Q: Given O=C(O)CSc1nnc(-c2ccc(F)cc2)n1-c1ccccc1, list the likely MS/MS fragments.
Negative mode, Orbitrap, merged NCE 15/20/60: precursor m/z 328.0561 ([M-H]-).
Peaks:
Mass: 57.9753 109.0114 117.0455 144.9991 163.0326 165.0049 193.0105 254.0725 270.0497 284.0653 328.0549
norm. int.: 10 17 63 3 3 3 100 2 7 32 4
ion: - - - - - - - - [C14H9FN3S-] [C15H11FN3S-] [C16H11FN3O2S-]
